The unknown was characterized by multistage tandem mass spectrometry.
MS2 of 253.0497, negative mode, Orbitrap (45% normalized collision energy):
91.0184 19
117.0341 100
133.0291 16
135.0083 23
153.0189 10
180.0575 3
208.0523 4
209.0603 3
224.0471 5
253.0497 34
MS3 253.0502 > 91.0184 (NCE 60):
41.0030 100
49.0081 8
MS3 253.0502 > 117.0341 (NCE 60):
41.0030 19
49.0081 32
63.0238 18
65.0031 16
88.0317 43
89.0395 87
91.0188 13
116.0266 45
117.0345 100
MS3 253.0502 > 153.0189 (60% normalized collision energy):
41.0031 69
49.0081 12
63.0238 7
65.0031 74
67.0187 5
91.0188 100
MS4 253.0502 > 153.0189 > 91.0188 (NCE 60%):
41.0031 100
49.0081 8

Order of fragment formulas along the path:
C15H9O4- -(C9H6O3)-> C6H3O-
C15H9O4- -(C7H4O3)-> C8H5O-
What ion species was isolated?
[M-H]-
Molecular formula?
C15H10O4
Assign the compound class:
Flavonoids / Flavones
Structure, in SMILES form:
O=c1cc(-c2ccc(O)cc2)oc2cc(O)ccc12
Which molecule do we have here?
7,4'-Dihydroxyflavone
